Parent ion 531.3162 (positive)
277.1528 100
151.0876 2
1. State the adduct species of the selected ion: [2M+Na]+
2. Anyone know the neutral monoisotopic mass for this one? 254.1630
3. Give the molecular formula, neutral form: C13H22N2O3
4. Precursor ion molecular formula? C26H44N4NaO6+
5. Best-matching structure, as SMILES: CC1(C)CNC(=O)C1NC(=O)C1CCC(O)CC1
6. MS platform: Bruker timsTOF Pro 2
7. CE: 60 eV
8. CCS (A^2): 239.4
